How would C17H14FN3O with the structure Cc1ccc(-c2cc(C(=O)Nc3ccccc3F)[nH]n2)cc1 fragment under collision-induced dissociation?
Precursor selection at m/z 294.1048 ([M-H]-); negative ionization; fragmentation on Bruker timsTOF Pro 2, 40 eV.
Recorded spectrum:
> 30 %:
157.041 / 182.072 / 274.099
5–30 %:
102.036 / 129.046 / 130.066 / 155.049 / 157.077 / 183.043 / 245.085 / 246.091 / 273.089
CCS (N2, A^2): 172.9
